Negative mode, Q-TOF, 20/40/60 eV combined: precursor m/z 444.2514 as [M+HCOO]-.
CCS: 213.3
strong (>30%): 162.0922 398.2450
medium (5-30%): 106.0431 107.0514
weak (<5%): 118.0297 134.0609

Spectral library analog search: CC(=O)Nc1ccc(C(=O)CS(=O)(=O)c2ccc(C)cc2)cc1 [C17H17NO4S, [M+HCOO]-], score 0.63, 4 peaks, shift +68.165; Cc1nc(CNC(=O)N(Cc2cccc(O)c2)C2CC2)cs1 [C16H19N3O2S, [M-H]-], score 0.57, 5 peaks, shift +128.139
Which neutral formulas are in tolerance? C16H33N9OS (+0.8 ppm), C23H33N3O3 (+2.5 ppm), C13H31F2N9O3 (+3.5 ppm), C20H37N3O3S (-5.9 ppm), C18H31F2N7O (-6.6 ppm); 45 CHNOPSFCl formulas within 10 ppm
Determine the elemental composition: C23H33N3O3
Which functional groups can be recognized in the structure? amide, phenol, urea, benzene ring, piperidine
Q: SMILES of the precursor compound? O=C(C1CCCCC1)N1CCC(NC(=O)N(Cc2cccc(O)c2)C2CC2)CC1
